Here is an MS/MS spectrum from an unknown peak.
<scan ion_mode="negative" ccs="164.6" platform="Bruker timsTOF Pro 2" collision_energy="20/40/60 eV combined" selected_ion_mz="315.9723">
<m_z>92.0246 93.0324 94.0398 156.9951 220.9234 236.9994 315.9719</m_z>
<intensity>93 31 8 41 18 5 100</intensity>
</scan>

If [M-H]- is correct, the neutral compound is 315.9723 + 1.0073 = 316.9796 Da.
Mass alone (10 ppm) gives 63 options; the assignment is C11H9Cl2N3O2S, error +1.0 ppm, RDBE 8.
Peak-by-peak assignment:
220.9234 C7H3Cl2O2S-, loss of C4H5N3
94.0398 C4H4N3-, loss of C7H4Cl2O2S
92.0246 C4H2N3-, loss of C7H6Cl2O2S
Correct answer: O=S(=O)(Cc1ccc(Cl)cc1Cl)Nc1ncccn1 with formula C11H9Cl2N3O2S
